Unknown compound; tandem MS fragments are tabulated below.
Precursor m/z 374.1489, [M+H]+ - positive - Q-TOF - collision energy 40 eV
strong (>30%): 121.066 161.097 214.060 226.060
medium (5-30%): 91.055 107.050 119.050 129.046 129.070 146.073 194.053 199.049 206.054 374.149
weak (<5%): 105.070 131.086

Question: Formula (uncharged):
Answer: C20H18F3N3O
Question: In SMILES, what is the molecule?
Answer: COc1ccc(CC2CN(c3nc(C(F)(F)F)nc4ccccc34)C2)cc1
